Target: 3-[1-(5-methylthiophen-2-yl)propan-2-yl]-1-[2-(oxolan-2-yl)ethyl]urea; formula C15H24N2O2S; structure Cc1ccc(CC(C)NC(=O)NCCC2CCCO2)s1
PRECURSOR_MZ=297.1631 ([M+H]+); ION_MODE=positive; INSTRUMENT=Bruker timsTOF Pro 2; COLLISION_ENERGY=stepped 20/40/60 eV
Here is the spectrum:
| mz | rel_int | ion |
| :--- | :--- | :--- |
| 116.108 | 100 | C6H14NO+ |
| 139.058 | 46 | C8H11S+ |
| 111.027 | 28 | C6H7S+ |
| 156.085 | 13 | C8H14NS+ |
| 81.071 | 12 | C6H9+ |
| 297.164 | 10 | C15H25N2O2S+ |
| 97.066 | 6 | C6H9O+ |
| 99.081 | 5 | C6H11O+ |
| 79.055 | 5 | C6H7+ |
| 142.087 | 3 | C7H12NO2+ |
| 97.012 | 3 | C5H5S+ |
| 77.039 | 2 |  |
| 124.035 | 2 | C7H8S+ |
